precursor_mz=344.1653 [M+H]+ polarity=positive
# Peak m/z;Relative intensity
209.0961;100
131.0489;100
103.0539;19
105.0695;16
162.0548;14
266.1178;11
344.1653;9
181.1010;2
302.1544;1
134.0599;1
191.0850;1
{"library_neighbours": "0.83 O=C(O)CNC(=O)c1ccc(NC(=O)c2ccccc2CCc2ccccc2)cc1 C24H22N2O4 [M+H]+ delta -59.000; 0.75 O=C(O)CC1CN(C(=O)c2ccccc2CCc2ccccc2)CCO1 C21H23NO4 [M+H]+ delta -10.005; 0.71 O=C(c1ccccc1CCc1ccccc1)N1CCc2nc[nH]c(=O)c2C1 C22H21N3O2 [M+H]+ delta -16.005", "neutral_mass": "343.1572", "candidate_formulas": "C18H24F3NS (-0.4 ppm), C14H23FN5O2P (+2.0 ppm), C23H21NO2 (+2.3 ppm), C15H31ClFNS2 (+2.8 ppm); 25 CHNOPSFCl formulas within 5 ppm", "formula": "C23H21NO2", "fragments": "209.0961 C15H13O+; 162.0548 C9H8NO2+; 131.0489 C9H7O+; 105.0695 C8H9+; 103.0539 C8H7+", "rdbe": "14", "smiles": "CC(=O)c1cccc(NC(=O)c2ccccc2CCc2ccccc2)c1", "instrument": "Orbitrap ID-X", "collision_energy": "30% (normalized)"}
